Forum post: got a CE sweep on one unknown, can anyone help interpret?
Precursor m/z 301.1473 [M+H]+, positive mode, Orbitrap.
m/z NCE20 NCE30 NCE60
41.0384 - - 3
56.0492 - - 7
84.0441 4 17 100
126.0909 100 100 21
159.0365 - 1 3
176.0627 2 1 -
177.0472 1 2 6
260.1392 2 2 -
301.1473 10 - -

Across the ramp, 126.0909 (C7H12NO+) is the base peak at the low end and 84.0441 (C4H6NO+) at the high end.
FRAGMENTS	126.0909 C7H12NO+, 84.0441 C4H6NO+
FORMULA	C13H18F2N4O2
SMILES	CC(C)N1CC(NC(=O)c2cc(C(F)F)n(C)n2)CC1=O
